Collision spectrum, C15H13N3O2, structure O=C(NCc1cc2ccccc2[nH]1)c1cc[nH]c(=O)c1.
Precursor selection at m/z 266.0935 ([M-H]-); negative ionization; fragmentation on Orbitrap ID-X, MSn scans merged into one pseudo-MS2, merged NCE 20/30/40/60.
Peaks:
#1 41.9983 100 <CNO->
#2 66.0348 12 <C4H4N->
#3 94.0298 29 <C5H4NO->
#4 116.0506 7 <C8H6N->
#5 137.0351 88 <C6H5N2O2->
#6 266.0933 29 <C15H12N3O2->
